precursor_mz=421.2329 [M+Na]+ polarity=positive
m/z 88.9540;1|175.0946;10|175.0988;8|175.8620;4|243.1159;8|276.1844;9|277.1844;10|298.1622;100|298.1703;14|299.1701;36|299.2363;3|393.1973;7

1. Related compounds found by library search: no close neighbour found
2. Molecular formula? C21H30N6O2
3. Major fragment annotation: 393.1973 C19H26N6NaO2+; 298.1622 C14H21N5NaO+; 276.1844 C14H22N5O+; 175.0988 C9H11N4+; 175.0946 C7H12N4Na+
4. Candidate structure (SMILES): Cc1nc(C(=O)N(C)C)nc(N2CCC(NCc3cc(C4CCC4)on3)C2)c1C
5. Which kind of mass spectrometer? Bruker timsTOF Pro 2
6. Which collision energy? 40 eV
7. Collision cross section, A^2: 207.3
